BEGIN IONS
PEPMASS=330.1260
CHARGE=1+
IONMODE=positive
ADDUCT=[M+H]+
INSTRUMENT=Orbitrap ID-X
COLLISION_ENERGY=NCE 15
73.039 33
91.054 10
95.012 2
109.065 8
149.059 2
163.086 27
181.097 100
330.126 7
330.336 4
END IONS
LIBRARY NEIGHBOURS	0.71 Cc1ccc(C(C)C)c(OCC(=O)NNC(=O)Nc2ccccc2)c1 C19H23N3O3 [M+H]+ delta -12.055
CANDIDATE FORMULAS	C17H19N3O2S (-3.3 ppm), C17H16FN3O3 (+3.5 ppm), C12H22F2NO5P (-5.0 ppm); 28 CHNOPSFCl formulas within 5 ppm
FORMULA	C17H19N3O2S
RDBE	10
SMILES	Cc1cccc(OCC(=O)NNC(=S)NCc2ccccc2)c1
NAME	2-{[(3-methylphenyl)oxy]acetyl}-N-(phenylmethyl)hydrazinecarbothioamide
